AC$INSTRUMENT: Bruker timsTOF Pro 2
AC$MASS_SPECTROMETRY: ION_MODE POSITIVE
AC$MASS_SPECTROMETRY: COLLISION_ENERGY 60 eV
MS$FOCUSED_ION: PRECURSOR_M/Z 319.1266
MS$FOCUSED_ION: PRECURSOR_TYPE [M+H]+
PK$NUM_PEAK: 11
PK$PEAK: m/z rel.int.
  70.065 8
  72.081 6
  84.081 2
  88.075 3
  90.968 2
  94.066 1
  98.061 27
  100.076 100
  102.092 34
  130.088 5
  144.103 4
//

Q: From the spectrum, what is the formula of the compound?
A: C12H22N4O2S2
Q: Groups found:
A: alcohol, tertiary amine, thioether, morpholine
Q: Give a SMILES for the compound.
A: CSc1nnc(CN(C)CC(O)CN2CCOCC2)s1
